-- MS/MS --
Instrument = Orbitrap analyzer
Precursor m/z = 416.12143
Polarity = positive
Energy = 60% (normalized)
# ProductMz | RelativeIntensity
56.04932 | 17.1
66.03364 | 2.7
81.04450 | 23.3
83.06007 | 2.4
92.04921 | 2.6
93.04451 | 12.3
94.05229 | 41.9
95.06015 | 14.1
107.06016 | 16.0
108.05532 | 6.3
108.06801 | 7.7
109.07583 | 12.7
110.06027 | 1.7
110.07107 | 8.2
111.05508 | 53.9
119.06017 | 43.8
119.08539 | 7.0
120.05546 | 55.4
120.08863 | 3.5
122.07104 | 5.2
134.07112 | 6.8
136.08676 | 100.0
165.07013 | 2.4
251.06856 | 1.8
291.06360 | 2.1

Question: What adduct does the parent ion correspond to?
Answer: [M+H]+
Question: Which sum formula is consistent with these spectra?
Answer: C21H16F3N3O3
Question: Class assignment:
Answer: Organoheterocyclic compounds > Benzoxazepines
Question: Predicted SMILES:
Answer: O=C1c2cc(-c3ccc(OC(F)(F)F)cc3)ccc2OCCN1Cc1ncccn1
Question: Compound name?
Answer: Eleclazine
